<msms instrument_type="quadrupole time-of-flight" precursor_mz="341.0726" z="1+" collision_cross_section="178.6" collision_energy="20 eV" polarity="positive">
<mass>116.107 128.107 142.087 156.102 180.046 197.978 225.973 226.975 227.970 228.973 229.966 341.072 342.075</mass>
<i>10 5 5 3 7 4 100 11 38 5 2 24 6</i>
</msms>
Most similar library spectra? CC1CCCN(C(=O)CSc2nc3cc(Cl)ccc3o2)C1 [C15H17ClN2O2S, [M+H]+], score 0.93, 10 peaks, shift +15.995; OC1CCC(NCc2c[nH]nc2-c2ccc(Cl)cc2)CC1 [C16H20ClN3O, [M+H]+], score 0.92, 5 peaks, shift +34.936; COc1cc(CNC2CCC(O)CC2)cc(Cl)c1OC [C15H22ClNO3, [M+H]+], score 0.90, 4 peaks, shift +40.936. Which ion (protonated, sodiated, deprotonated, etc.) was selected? [M+H]+. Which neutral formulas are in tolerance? C8H8F4N8O3 (-0.7 ppm), C15H17ClN2O3S (+1.4 ppm), C15H11F3N2O4 (-5.2 ppm), C10H17ClF4N2O2S (+5.2 ppm); 120 CHNOPSFCl formulas within 10 ppm. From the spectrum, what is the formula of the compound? C15H17ClN2O3S. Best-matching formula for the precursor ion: C15H18ClN2O3S+. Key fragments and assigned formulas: 225.973 C9H5ClNO2S+, 197.978 C8H5ClNOS+, 142.087 C7H12NO2+, 128.107 C7H14NO+, 116.107 C6H14NO+. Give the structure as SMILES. CC1CN(C(=O)CSc2nc3cc(Cl)ccc3o2)CC(C)O1.
